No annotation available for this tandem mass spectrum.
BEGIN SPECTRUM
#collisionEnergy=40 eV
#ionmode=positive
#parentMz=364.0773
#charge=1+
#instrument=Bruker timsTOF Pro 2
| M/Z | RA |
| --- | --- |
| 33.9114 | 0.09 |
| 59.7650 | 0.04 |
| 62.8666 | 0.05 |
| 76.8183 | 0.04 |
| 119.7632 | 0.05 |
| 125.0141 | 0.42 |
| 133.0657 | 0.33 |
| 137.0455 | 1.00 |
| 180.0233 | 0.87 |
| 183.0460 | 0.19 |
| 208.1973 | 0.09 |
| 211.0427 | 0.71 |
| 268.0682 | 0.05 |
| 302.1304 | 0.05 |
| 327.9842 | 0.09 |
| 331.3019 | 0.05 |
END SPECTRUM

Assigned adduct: [M+H]+. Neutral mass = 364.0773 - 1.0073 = 363.0700 Da.
Elemental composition C18H18ClNO3S (+1.2 ppm, RDBE 10), picked from 125 formulas within 10 ppm.
Can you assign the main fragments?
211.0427 C10H11O3S+, loss of C8H8ClN
183.0460 C9H11O2S+, loss of C9H8ClNO
133.0657 C9H9O+, loss of C9H10ClNO2S
125.0141 C7H6Cl+, loss of C11H13NO3S; chlorobenzyl
Best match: Cc1cc(S(C)(=O)=O)cc(C(=O)N2Cc3cccc(Cl)c3C2)c1C [C18H18ClNO3S]
